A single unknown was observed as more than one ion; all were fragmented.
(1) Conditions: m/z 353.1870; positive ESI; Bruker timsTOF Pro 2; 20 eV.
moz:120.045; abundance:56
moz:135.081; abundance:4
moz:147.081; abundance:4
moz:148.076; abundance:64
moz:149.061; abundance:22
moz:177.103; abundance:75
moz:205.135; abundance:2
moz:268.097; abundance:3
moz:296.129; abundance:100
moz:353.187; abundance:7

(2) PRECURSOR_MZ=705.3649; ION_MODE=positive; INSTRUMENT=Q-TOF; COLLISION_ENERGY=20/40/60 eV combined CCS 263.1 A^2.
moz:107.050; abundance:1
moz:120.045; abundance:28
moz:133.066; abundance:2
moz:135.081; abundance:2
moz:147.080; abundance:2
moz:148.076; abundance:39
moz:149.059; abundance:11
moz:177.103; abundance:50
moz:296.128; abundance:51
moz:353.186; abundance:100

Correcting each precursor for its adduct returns 352.1797 from 353.1870 as [M+H]+, 352.1788 from 705.3649 as [2M+H]+.
formula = C21H24N2O3
fragments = from the [2M+H]+ precursor, 353.186 C21H25N2O3+, 296.128 C18H18NO3+, 177.103 C10H13N2O+, 148.076 C9H10NO+, 120.045 C7H6NO+
smiles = CCOc1ccccc1CCC(=O)Nc1cccc(C(=O)NC2CC2)c1
name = N-cyclopropyl-3-[3-(2-ethoxyphenyl)propanamido]benzamide
